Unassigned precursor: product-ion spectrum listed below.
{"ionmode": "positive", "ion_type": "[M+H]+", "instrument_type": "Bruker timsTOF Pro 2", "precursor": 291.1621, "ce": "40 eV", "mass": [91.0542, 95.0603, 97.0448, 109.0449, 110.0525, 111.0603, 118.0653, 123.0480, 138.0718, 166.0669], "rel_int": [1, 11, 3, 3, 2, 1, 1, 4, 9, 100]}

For [M+H]+ the neutral molecule weighs 291.1621 - 1.0073 = 290.1548.
Q: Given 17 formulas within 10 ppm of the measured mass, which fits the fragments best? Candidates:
C7H21ClF2N8 +0.9 ppm, 82%
C14H26O4S -1.2 ppm, 83%
C15H19FN4O +1.8 ppm, 100%
C12H20F2N4O2 -2.1 ppm, 26%
C8H16F2N10 +7.2 ppm, 27%
Second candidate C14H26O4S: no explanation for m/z 95.0603. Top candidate C15H19FN4O: C5H7N2+.
The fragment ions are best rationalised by C15H19FN4O (delta +1.8 ppm, RDBE 8).
The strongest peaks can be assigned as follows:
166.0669 C9H9FNO+, loss of C6H11N3
138.0718 C8H9FN+, loss of C7H11N3O
123.0480 C7H6FN+, loss of C8H14N3O
97.0448 C6H6F+, loss of C9H14N4O
95.0603 C5H7N2+, loss of C10H13FN2O
Which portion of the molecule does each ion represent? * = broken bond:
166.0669 *C(=O)c1ccc(N(C)C)cc1F
138.0718 *c1ccc(N(C)C)cc1F
97.0448 *c1ccc(*)c(F)c1
95.0603 *Cc1nccn1C
Formula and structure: C15H19FN4O; c1cnc(CN(C)C(=O)c2ccc(N(C)C)cc2F)n1C
